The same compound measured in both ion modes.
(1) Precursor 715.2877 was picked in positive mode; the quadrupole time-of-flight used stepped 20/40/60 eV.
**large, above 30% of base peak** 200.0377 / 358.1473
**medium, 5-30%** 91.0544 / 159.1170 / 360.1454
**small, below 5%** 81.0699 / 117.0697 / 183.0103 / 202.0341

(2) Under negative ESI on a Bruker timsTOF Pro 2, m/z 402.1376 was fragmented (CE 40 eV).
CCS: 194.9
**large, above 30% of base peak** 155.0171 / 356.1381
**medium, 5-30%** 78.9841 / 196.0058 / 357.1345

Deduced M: 357.1402 from 715.2877 as [2M+H]+; 357.1394 from 402.1376 as [M+HCOO]-.
Formula: C20H23NO3S
Fragments: from the [M+HCOO]- precursor, 196.0058 C8H6NO3S-, 155.0171 C7H7O2S-, 78.9841 CH3O2S-
Name: 3-methanesulfonyl-N-[(1-phenylcyclopentyl)methyl]benzamide
Smiles: CS(=O)(=O)c1cccc(C(=O)NCC2(c3ccccc3)CCCC2)c1
